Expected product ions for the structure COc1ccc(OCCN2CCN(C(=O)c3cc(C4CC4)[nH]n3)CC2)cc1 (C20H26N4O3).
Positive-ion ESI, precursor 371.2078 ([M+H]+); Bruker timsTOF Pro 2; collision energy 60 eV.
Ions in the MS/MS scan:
68.050  4
77.039  43
79.055  3
80.050  5
91.055  4
107.061  4
108.069  5
113.108  4
134.072  12
135.056  100
146.072  5
204.114  10
Collision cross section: 201.8
